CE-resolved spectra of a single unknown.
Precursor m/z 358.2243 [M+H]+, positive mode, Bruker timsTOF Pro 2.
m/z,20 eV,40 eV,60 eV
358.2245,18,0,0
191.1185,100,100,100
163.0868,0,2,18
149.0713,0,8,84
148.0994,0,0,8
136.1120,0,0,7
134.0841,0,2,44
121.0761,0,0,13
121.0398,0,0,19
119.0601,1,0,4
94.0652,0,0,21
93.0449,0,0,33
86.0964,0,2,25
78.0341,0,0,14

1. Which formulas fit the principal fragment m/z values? 191.1185 C11H15N2O+; 163.0868 C9H11N2O+; 149.0713 C8H9N2O+; 134.0841 C8H10N2+; 121.0761 C7H9N2+; 121.0398 C6H5N2O+; 93.0449 C5H5N2+; 86.0964 C5H12N+
2. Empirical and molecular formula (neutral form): C19H27N5O2
3. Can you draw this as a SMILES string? c1(N(CC)CCC)ccc(C(=O)N2CC(OC)CC2c2ncc[nH]2)cn1
